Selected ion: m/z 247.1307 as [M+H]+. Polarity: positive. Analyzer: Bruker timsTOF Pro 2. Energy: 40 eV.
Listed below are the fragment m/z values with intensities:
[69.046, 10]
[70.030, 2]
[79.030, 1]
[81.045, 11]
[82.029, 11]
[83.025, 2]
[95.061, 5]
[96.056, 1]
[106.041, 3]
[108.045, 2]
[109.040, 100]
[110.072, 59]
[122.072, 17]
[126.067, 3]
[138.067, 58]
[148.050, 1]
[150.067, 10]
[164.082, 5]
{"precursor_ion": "C11H15N6O+", "fragments": "138.067 C6H8N3O+, 122.072 C6H8N3+, 110.072 C5H8N3+, 109.040 C5H5N2O+, 81.045 C4H5N2+", "formula": "C11H14N6O", "rdbe": "8", "groups": "methoxy, pyrimidine", "smiles": "COc1ccnc(N2CC(c3n[nH]c(C)n3)C2)n1"}
